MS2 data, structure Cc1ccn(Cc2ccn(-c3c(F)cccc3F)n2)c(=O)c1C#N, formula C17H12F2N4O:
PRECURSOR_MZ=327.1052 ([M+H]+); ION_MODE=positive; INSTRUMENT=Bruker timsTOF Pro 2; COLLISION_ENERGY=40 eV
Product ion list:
Intense, over 30%: 193.058
Moderate, 5 to 30%: 140.031 / 153.040 / 166.047 / 173.052
Faint, up to 5%: 164.031
